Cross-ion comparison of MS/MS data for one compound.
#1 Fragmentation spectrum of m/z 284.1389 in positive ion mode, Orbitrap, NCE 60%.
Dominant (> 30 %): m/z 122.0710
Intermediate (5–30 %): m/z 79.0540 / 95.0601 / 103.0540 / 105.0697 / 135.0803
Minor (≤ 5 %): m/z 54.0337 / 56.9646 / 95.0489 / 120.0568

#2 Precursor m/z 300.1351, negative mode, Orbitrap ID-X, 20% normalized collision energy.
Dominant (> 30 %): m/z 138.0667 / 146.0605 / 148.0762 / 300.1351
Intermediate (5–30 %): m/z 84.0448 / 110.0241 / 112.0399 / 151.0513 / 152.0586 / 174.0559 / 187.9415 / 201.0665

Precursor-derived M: 301.1422 from 284.1389 as [M+H-H2O]+; 301.1424 from 300.1351 as [M-H]-.
{"formula": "C16H19N3O3", "fragments": "from the [M+H-H2O]+ precursor, 135.0803 C9H11O+, 122.0710 C6H8N3+, 105.0697 C8H9+, 95.0601 C5H7N2+, 79.0540 C6H7+", "smiles": "CCc1onc(C)c1NC(=O)N1CCc2ccc(O)cc2C1"}
